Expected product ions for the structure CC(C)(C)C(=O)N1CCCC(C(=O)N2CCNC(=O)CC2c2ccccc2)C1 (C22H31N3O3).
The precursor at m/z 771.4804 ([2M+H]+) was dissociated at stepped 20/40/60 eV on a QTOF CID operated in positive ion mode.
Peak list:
         质荷比     相对强度 (%)           归属
     386.245          100  C22H32N3O3+
     196.135           12   C11H18NO2+
     155.118            6    C8H15N2O+
     302.187            4  C17H24N3O2+
     284.177            3   C17H22N3O+
     282.180            2  C14H24N3O3+
CCS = 273.4
